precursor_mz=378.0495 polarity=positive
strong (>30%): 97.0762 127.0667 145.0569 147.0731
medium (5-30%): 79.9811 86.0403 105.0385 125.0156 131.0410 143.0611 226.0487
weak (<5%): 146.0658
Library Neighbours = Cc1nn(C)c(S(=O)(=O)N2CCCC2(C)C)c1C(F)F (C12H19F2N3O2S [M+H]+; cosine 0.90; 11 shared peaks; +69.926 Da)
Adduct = [M+H]+
Formula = C14H14ClF2N3O3S
Precursor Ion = C14H15ClF2N3O3S+
Fragments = 147.0731 C6H9F2N2+; 145.0569 C6H7F2N2+; 131.0410 C5H5F2N2+; 127.0667 C6H8FN2+; 97.0762 C5H9N2+; 79.9811 H2NO2S+
Smiles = Cc1nn(C)c(S(=O)(=O)NC2COc3cccc(Cl)c32)c1C(F)F
Instrument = Bruker timsTOF Pro 2
Collision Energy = 60 eV
Ccs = 171.5
